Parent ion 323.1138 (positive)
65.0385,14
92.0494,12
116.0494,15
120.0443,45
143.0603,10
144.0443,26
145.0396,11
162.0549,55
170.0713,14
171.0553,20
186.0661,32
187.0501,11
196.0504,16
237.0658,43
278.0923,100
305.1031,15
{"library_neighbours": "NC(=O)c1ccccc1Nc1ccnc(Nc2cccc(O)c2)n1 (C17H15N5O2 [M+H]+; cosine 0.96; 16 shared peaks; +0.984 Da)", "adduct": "[M+H]+", "formula": "C17H14N4O3", "neutral_losses": "H2O (water) to 305.1031", "groups": "carboxylic acid, phenol, aniline nitrogen, benzene ring, pyrimidine", "smiles": "O=C(O)c1ccccc1Nc1ccnc(Nc2cccc(O)c2)n1", "name": "4-anilinopyrimidine 8c", "instrument": "Orbitrap ID-X", "collision_energy": "NCE 60%"}
